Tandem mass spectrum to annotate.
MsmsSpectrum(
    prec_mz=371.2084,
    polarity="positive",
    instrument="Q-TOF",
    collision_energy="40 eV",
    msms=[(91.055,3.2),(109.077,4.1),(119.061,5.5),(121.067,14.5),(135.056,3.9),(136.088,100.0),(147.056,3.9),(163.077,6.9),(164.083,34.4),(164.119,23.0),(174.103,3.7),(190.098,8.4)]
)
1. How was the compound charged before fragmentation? [M+H]+
2. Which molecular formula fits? C20H26N4O3
3. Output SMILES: Cc1ccc(OCCC(=O)N2CCc3c(cnn3C)C2C(=O)N(C)C)cc1
4. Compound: N,N,1-trimethyl-5-[3-(4-methylphenoxy)propanoyl]-1H,4H,5H,6H,7H-pyrazolo[4,3-c]pyridine-4-carboxamide
